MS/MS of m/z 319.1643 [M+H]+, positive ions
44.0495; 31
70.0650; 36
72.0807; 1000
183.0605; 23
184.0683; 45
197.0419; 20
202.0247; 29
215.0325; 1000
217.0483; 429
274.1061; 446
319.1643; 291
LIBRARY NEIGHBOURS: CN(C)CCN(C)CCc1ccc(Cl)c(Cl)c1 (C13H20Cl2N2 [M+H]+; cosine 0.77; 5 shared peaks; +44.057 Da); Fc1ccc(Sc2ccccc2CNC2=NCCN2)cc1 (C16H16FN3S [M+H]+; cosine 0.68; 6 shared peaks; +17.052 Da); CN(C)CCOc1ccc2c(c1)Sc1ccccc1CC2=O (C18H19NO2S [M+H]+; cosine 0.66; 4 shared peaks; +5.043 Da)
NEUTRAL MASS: 318.1566
FORMULA: C18H23FN2S
PRECURSOR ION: C18H24FN2S+
SMILES: c1cccc(Sc2ccccc2CN(C)CCN(C)C)c1F
INSTRUMENT: Orbitrap ID-X
COLLISION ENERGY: merged NCE 20/30/60
